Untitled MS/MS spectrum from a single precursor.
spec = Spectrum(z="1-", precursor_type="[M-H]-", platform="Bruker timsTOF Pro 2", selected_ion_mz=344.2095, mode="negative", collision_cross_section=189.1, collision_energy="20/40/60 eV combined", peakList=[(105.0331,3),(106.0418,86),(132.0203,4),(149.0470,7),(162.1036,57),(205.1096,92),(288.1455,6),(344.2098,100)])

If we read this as [M-H]-, the neutral should be 344.2095 + 1.0073 = 345.2168 Da.
Mass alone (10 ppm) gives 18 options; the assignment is C18H27N5O2, error +0.9 ppm, RDBE 8.
Fragment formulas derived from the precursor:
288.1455 C14H18N5O2-, loss of butene (C4H8)
205.1096 C10H13N4O-, loss of C8H13NO
162.1036 C9H12N3-, loss of C9H14N2O2
149.0470 C6H5N4O-, loss of C12H21NO
106.0418 C5H4N3-, loss of C13H22N2O2
Proposed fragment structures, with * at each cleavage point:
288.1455 *n1cc(C#N)cc1NC(=O)NCCC(=O)N1CCCCC1
205.1096 *NC(=O)Nc1cc(C#N)cn1C(C)(C)C
162.1036 *Nc1cc(C#N)cn1C(C)(C)C
149.0470 *NC(=O)Nc1cc(C#N)cn1*
Our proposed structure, C1CCCN(C(=O)CCNC(=O)Nc2cc(C#N)cn2C(C)(C)C)C1, matches the formula C18H27N5O2.
